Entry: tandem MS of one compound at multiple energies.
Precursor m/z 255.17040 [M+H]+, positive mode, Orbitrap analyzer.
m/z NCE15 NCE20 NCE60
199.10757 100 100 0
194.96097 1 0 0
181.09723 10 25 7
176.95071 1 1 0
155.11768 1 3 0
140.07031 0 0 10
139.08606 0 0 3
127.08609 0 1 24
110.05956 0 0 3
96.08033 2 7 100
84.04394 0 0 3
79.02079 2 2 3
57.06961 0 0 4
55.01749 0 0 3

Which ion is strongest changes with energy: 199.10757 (C9H15N2O3+) at the low end, 96.08033 (C6H10N+) at the high end.
Q: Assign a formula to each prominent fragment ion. 199.10757 C9H15N2O3+; 181.09723 C9H13N2O2+; 127.08609 C6H11N2O+; 96.08033 C6H10N+. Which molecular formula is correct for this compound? C13H22N2O3. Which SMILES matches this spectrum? CC(C)(C)OC(=O)N1CCCC2(CCC(=O)N2)C1.
